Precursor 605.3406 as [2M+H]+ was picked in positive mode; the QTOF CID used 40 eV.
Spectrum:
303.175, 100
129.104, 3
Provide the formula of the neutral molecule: C14H26N2O3S. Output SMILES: CCN1CC(NS(=O)(=O)CCC2CCCCC2)CC1=O.
